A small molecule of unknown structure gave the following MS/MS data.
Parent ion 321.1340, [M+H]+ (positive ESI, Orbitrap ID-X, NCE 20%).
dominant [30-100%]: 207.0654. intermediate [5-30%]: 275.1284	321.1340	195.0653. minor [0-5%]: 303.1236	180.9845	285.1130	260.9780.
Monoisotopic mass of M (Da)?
320.1260
Annotated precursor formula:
C17H21O6+
Peak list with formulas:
303.1236 C17H19O5+, 275.1284 C16H19O4+, 207.0654 C11H11O4+, 195.0653 C10H11O4+
What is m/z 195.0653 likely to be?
C10H11O4+
Which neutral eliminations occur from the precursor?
H2O (water) to 303.1236; CH2O2 (formic acid (or H2O + CO)) to 275.1284
So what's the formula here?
C17H20O6
Calc. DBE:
8
Compound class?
Isocoumarans / Isobenzofuranones
Structural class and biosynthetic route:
Polyketides > Cyclic polyketides > Phthalide derivatives
Which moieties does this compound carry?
carboxylic acid, lactone, phenol, methoxy, benzene ring
Record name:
mycophenolic acid
Which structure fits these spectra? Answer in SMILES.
COc1c(C)c2c(c(O)c1CC=C(C)CCC(=O)O)C(=O)OC2
Anyone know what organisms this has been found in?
Penicillium griseofulvum, Penicillium brevicompactum and others
